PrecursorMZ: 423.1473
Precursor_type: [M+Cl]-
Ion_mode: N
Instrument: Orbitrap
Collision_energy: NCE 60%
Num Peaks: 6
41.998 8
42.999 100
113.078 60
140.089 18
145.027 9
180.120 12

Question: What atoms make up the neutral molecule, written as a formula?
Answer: C17H24BF3N2O4
Question: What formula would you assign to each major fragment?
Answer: 180.120 C9H15BNO2-, 145.027 C7H4F3-, 140.089 C6H11BNO2-, 113.078 C5H10BO2-, 42.999 BO2-, 41.998 CNO-
Question: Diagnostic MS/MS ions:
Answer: 41.998 = cyanate
Question: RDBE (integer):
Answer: 6
Question: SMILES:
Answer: CC(C)CC(NC(=O)C(C)(C)NC(=O)c1ccccc1C(F)(F)F)B(O)O
